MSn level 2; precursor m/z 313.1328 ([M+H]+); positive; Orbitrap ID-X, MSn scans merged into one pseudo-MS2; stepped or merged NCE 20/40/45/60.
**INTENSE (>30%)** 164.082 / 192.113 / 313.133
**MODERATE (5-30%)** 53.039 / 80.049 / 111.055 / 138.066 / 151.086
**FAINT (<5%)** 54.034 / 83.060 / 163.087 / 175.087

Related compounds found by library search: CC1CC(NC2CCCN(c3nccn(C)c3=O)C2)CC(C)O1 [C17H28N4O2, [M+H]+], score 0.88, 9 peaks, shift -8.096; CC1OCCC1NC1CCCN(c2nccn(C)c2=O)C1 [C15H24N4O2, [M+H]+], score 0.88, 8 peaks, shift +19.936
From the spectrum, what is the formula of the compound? C13H20N4O3S
Annotated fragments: 192.113 C10H14N3O+; 164.082 C8H10N3O+; 138.066 C6H8N3O+
Propose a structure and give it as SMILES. Cn1ccnc(N2CCCC(NS(=O)(=O)C3CC3)C2)c1=O
